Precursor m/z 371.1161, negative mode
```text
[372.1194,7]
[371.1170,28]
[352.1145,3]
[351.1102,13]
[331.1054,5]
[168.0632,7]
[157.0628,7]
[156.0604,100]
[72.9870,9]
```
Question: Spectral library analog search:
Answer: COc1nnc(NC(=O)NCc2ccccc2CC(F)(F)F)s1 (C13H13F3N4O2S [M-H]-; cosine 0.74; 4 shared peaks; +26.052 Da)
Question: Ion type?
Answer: [M-H]-
Question: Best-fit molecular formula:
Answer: C16H19F3N4OS
Question: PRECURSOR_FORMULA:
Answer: C16H18F3N4OS-
Question: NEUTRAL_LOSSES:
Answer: FH (hydrogen fluoride) to 351.1102
Question: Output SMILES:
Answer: CC(C)(C)c1nnc(NC(=O)NC(Cc2ccccc2)C(F)(F)F)s1
Question: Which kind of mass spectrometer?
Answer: Bruker timsTOF Pro 2
Question: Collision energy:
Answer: stepped 20/40/60 eV
Question: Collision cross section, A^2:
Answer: 188.2
